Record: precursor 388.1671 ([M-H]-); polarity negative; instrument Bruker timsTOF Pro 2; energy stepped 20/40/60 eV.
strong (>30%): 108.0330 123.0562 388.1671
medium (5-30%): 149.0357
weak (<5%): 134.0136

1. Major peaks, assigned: 149.0357 C7H5N2O2-; 123.0562 C6H7N2O-; 108.0330 C5H4N2O-
2. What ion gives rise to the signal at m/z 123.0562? C6H7N2O-
3. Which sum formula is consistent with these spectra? C23H23N3O3
4. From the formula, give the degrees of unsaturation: 14
5. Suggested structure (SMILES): Cn1cc(NC(=O)C(=O)NC(CCc2ccccc2)c2ccccc2)ccc1=O
